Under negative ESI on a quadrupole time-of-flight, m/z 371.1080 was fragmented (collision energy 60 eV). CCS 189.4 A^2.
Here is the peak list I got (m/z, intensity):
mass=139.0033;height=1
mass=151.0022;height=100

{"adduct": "[M+HCOO]-", "neutral_mass": "326.1100", "formula": "C15H19FN2O3S", "groups": "alcohol; methoxy; urea; benzene ring; thiophene; aryl fluoride", "smiles": "COCCC(CO)NC(=O)NCc1cc2cc(F)ccc2s1"}
